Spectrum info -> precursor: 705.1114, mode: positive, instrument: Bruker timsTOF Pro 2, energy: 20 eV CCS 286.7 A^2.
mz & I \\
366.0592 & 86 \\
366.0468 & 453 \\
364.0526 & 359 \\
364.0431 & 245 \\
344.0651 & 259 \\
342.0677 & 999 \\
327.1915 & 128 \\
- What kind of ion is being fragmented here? [2M+Na]+
- Molecular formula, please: C14H16ClN3O3S
